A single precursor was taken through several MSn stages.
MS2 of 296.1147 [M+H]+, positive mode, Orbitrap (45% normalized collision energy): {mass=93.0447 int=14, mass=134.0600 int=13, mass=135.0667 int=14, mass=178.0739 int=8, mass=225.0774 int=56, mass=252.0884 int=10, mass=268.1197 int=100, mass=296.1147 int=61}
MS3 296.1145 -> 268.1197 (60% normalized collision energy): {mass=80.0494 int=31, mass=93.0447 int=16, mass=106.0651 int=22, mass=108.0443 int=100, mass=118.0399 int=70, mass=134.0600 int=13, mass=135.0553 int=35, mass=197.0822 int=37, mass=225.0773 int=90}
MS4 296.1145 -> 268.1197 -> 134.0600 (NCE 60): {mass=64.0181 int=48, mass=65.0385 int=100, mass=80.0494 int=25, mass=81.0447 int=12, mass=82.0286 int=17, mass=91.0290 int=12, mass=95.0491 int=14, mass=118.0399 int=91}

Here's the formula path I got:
C15H14N5O2+ -(CO)-> C14H14N5O+ -(C6H6N4)-> C8H8NO+
1. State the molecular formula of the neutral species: C15H13N5O2
2. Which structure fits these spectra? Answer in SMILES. CC1Oc2ccc(Nc3ncnc4[nH]ccc34)cc2NC1=O
3. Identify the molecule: 2-methyl-6-({7H-pyrrolo[2,3-d]pyrimidin-4-yl}amino)-3,4-dihydro-2H-1,4-benzoxazin-3-one
